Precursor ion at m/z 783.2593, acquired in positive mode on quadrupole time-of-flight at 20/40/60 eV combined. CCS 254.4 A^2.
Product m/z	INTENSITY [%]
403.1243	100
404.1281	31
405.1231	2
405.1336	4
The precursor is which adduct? [2M+Na]+. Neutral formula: C19H19F3N2O3.
